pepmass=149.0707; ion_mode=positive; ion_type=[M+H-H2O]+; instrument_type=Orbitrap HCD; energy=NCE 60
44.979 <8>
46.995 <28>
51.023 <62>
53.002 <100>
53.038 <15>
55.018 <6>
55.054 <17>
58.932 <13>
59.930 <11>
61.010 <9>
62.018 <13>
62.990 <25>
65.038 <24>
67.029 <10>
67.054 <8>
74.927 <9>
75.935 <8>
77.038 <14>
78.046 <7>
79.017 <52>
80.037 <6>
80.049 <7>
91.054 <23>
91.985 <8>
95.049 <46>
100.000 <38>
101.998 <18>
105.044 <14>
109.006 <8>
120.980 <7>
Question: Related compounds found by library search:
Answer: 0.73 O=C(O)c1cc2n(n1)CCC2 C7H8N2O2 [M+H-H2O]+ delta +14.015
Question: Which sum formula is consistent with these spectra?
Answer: C8H10N2O2
Question: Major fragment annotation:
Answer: 105.044 C6H5N2+; 80.037 C4H4N2+; 67.029 C3H3N2+; 55.054 C4H7+; 53.038 C4H5+
Question: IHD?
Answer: 5
Question: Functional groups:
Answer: carboxylic acid, pyrazole
Question: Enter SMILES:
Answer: O=C(O)c1cc2n(n1)CCCC2
Question: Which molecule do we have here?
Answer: 4,5,6,7-Tetrahydropyrazolo[1,5-a]pyridine-2-carboxylic acid
